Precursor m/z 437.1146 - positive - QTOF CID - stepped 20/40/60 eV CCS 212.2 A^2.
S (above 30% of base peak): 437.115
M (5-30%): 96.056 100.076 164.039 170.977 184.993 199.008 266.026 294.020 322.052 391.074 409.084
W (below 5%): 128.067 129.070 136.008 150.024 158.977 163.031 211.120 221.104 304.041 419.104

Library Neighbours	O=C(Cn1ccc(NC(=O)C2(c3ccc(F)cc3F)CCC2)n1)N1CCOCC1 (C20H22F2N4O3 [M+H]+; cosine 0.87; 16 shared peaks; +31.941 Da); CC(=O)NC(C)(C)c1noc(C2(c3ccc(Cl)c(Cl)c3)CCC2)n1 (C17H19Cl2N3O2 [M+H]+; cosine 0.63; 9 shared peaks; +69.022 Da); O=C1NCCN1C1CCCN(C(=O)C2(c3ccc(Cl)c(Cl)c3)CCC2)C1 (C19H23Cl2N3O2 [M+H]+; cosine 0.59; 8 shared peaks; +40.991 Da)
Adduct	[M+H]+
Candidate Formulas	C20H22Cl2N4O3 (+1.0 ppm), C17H21N6O4PS (-2.1 ppm), C21H25ClN2O2S2 (+6.3 ppm), C16H25ClF4N2OS2 (+9.2 ppm); 286 CHNOPSFCl formulas within 10 ppm
Formula	C20H22Cl2N4O3
Fragments	409.084 C18H19Cl2N4O3+, 199.008 C10H9Cl2+, 170.977 C8H5Cl2+
Neutral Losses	C2H4 (ethylene) to 409.084
Diagnostic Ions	100.076 = methylene-morpholinium
Groups	amide, benzene ring, morpholine, pyrazole, aryl chloride
Smiles	O=C(Cn1ccc(NC(=O)C2(c3ccc(Cl)c(Cl)c3)CCC2)n1)N1CCOCC1
Name	1-(3,4-dichlorophenyl)-N-{1-[2-(morpholin-4-yl)-2-oxoethyl]-1H-pyrazol-3-yl}cyclobutane-1-carboxamide
